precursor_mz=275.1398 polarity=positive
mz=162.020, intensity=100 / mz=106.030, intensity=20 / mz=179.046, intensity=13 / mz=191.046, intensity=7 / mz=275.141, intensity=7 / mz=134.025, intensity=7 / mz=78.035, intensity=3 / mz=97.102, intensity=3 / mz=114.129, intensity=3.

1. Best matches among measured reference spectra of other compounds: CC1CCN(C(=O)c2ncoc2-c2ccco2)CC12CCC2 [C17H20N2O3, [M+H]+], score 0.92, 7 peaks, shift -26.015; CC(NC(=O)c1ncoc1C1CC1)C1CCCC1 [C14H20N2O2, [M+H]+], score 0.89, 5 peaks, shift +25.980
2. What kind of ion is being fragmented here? [M+H]+
3. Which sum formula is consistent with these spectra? C15H18N2O3
4. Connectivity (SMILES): CC(C)C1(CNC(=O)c2cccc3oc(=O)[nH]c23)CC1
5. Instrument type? Bruker timsTOF Pro 2
6. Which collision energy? stepped 20/40/60 eV
7. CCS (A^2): 163.9
